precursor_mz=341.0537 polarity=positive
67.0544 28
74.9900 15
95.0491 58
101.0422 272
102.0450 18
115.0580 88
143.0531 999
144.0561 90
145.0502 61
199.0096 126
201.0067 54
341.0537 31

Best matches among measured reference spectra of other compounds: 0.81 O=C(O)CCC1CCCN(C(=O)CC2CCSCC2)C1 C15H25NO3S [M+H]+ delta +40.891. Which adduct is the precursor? [M+H]+. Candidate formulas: C10H9ClF4N6O (+0.5 ppm), C15H17ClN2OS2 (-1.9 ppm), C13H16ClF2O4P (+6.3 ppm), C14H12O10 (+9.9 ppm); 130 CHNOPSFCl formulas within 10 ppm. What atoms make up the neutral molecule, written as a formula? C15H17ClN2OS2. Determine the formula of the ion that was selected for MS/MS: C15H18ClN2OS2+. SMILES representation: CSCC1(CC(=O)N(C)c2nc3cc(Cl)ccc3s2)CC1. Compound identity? N-(5-chloro-1,3-benzothiazol-2-yl)-N-methyl-2-{1-[(methylsulfanyl)methyl]cyclopropyl}acetamide. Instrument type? Bruker timsTOF Pro 2. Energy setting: 20 eV. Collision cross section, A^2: 175.1.
